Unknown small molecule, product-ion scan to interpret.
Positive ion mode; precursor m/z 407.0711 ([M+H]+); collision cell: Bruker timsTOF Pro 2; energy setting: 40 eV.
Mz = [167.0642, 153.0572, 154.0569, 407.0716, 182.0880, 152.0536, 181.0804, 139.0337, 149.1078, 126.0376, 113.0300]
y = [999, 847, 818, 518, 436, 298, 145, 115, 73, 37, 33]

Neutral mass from [M+H]+: 407.0711 - 1.0073 = 406.0638 Da.
Of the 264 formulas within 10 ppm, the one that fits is C16H17F3N2O3S2 (+1.4 ppm, RDBE 8).
Assigned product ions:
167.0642 C8H11N2S+, loss of C8H7F3O3S
126.0376 C6H8NS+, loss of C10H10F3NO3S
Structural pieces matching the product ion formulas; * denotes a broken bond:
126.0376 *CCc1nc(C)sc1*
So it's Cc1nc2c(s1)C(N(C)S(=O)(=O)c1ccc(OC(F)F)c(F)c1)CCC2, which fits C16H17F3N2O3S2.
